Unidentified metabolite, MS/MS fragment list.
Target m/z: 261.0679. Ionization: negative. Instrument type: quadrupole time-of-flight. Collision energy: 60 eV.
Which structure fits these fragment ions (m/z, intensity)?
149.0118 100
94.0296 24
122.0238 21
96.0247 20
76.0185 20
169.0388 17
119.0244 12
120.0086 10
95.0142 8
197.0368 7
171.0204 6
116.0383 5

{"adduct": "[M-H]-", "formula": "C13H11FN2O3", "smiles": "n1ccc(C(=O)Nc2cc(OC)ccc2O)c(F)c1"}
